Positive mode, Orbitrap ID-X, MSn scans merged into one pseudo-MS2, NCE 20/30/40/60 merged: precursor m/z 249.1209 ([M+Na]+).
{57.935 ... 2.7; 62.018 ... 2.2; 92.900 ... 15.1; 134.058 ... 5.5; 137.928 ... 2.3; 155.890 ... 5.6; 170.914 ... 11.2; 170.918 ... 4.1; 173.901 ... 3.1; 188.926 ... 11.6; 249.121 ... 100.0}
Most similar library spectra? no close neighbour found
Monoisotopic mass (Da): 226.1317
Candidate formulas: C11H18N2O3 (-0.3 ppm), C9H20F2N2S (+0.7 ppm), C6H19ClN6O (+3.5 ppm)
Q: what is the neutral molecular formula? C11H18N2O3
Main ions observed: 134.058 C6H9NNaO+
Q: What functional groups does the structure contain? carboxylic acid; urea; piperidine; pyrrolidine
Structure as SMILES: O=C(O)C1CCN(C(=O)N2CCCC2)CC1
